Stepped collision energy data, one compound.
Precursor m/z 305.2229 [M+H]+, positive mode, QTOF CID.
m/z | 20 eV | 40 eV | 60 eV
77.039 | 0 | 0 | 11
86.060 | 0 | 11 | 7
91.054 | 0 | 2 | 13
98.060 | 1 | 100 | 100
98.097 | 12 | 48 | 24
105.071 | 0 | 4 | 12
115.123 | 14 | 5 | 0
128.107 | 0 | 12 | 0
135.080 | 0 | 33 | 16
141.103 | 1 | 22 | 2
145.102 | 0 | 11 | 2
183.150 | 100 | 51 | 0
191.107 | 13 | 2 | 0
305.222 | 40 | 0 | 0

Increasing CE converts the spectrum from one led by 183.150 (C10H19N2O+) to one led by 98.060 (C5H8NO+).
Major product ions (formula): 191.107 C12H15O2+; 183.150 C10H19N2O+; 145.102 C11H13+; 141.103 C7H13N2O+; 135.080 C9H11O+; 128.107 C7H14NO+; 115.123 C6H15N2+; 105.071 C8H9+. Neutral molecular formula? C18H28N2O2. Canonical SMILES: Cc1ccc(OCCCC(=O)N2CCC(N)CC2C)cc1C.
